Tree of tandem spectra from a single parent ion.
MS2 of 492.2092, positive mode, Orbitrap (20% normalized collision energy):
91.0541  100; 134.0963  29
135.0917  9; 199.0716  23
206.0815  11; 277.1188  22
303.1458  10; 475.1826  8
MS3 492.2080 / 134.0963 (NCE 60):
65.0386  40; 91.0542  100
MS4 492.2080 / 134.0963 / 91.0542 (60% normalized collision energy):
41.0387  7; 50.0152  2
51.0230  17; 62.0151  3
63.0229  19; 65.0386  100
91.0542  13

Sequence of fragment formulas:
C22H30N5O8+, minus C13H18N4O8 gives C9H12N+, minus C2H5N gives C7H7+
adduct: [M+H]+
formula: C22H29N5O8
smiles: CCOC(=O)C=CC(=O)N(CC(N)=O)NC(=O)C(C)NC(=O)C(C)NC(=O)OCc1ccccc1
